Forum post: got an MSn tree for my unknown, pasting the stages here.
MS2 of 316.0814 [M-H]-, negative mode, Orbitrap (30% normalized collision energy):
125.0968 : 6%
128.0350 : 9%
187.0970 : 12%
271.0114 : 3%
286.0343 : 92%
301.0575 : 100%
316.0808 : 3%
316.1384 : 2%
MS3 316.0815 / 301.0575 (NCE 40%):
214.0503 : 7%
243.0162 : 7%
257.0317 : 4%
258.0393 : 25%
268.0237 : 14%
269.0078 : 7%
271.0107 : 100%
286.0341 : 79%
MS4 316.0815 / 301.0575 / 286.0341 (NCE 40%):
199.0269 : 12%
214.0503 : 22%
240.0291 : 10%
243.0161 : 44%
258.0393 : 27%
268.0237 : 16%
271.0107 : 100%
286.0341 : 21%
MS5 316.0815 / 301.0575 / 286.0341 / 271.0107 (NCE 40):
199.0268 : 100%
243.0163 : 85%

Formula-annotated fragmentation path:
C16H14NO6-, minus CH3 gives C15H11NO6-, minus CH3 gives C14H8NO6-, minus CH3 gives C13H5NO6-
Provide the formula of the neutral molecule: C16H15NO6. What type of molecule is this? Quinolines and derivatives / Benzoquinolines. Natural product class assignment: Alkaloids > Anthranilic acid alkaloids. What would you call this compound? buxifoliadine-H. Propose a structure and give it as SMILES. COc1c(O)ccc2c(=O)c3c(O)cc(O)c(OC)c3n(C)c12. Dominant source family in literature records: Rutaceae.
